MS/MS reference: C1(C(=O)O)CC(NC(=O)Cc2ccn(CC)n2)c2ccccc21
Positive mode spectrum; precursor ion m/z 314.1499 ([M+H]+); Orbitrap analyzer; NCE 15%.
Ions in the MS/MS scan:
109.0761 3
133.0648 4
137.0709 6
154.0974 100
161.0597 14
314.1498 11
